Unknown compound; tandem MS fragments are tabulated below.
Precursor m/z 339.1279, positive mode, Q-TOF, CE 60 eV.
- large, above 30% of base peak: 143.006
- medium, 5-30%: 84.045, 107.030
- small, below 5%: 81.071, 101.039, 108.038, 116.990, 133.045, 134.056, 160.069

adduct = [M+H]+
formula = C17H20ClFN2O2
smiles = N1C(=O)CCC1C(=O)NCC1(c2ccc(F)cc2Cl)CCCC1
